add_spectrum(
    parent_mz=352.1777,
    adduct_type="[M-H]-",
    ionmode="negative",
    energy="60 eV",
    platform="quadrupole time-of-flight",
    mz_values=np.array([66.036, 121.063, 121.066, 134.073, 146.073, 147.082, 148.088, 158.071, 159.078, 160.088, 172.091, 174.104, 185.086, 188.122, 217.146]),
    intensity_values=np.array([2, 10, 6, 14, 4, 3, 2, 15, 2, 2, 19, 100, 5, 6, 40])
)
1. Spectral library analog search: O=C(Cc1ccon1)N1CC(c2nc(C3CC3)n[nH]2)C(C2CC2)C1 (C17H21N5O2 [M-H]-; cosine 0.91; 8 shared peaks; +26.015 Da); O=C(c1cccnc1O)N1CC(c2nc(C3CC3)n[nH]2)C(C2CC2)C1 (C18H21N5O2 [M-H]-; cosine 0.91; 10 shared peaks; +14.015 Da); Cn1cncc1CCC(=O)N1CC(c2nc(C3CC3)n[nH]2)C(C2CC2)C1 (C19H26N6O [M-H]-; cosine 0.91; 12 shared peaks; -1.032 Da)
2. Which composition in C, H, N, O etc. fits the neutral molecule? C19H23N5O2
3. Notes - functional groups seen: amide; pyrrolidine
4. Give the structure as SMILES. O=C(c1ncoc1C1CC1)N1CC(c2nc(C3CC3)n[nH]2)C(C2CC2)C1
